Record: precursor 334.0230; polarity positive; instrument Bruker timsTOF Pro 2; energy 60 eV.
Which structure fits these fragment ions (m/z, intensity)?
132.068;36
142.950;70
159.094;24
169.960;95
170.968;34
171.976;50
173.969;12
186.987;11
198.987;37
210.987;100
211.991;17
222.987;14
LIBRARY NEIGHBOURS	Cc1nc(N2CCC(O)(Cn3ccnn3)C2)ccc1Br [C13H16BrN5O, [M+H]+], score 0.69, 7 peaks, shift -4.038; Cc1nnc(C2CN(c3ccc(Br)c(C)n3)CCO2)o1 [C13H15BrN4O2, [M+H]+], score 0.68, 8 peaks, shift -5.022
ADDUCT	[M+H]+
NEUTRAL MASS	333.0147
FORMULA	C11H16BrN3O2S
FRAGMENTS	170.968 C6H6BrN+, 169.960 C6H5BrN+, 132.068 C8H8N2+
GROUPS	sulfonamide; pyridine; pyrrolidine; aryl bromide
SMILES	Cc1nc(N2CCC(NS(C)(=O)=O)C2)ccc1Br
